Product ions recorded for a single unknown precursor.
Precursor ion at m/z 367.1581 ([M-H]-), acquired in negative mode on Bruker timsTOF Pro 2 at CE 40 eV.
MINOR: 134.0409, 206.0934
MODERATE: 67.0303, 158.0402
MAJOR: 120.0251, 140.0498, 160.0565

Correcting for [M-H]-, the parent compound comes out at 367.1581 + 1.0073 = 368.1654 Da.
Formula: C20H21FN4O2, +1.4 ppm, RDBE 12 (one of 73 candidates at 10 ppm).
Fragment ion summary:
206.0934 C10H12N3O2-, loss of C10H8FN
160.0565 C10H7FN-, loss of C10H13N3O2
158.0402 C10H5FN-, loss of C10H15N3O2
140.0498 C10H6N-, loss of C10H14FN3O2
120.0251 C7H3FN-, loss of C13H17N3O2
67.0303 C3H3N2-, loss of C17H17FN2O2
Formula C20H21FN4O2 - structure N#Cc1cc(F)cc(C2(C(=O)NC3CC(Cn4ccnc4)CC3O)CC2)c1.
